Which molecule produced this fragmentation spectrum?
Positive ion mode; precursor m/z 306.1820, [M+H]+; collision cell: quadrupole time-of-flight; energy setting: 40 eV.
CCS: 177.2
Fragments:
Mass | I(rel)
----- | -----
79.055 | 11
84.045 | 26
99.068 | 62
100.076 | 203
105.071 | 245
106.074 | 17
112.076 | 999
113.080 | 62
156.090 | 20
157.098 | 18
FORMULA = C16H23N3O3
GROUPS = amide; tertiary amine; benzene ring; morpholine
NAME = (2R,3S)-2-methyl-4-({[(4-methylphenyl)methyl]carbamoyl}methyl)morpholine-3-carboxamide
SMILES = Cc1ccc(CNC(=O)CN2CCOC(C)C2C(N)=O)cc1
